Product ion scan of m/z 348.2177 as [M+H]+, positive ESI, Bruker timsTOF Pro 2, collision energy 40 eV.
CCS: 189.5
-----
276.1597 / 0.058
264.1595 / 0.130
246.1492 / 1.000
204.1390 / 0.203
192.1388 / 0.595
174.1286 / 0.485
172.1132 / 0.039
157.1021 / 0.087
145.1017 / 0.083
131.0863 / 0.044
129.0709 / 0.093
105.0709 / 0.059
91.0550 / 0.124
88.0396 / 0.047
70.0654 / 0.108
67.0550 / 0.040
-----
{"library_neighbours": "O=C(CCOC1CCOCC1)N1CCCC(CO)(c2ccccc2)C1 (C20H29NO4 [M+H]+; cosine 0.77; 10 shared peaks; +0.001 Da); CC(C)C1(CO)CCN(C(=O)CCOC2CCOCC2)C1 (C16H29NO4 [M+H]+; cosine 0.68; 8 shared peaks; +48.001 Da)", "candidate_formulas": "C20H29NO4 (+2.2 ppm), C10H28ClF2N9 (-5.8 ppm), C16H25N7O2 (+9.9 ppm); 22 CHNOPSFCl formulas within 10 ppm", "formula": "C20H29NO4", "fragments": "264.1595 C15H22NO3+, 246.1492 C15H20NO2+, 204.1390 C13H18NO+, 192.1388 C12H18NO+, 174.1286 C12H16N+", "diagnostic_ions": "91.0550 = benzyl/tropylium", "groups": "amide; alcohol; benzene ring; piperidine", "smiles": "O=C(CCOC1CCOCC1)N1CCC(c2ccccc2)C(CO)C1", "name": "1-[(3R,4R)-3-(hydroxymethyl)-4-phenylpiperidin-1-yl]-3-(oxan-4-yloxy)propan-1-one"}
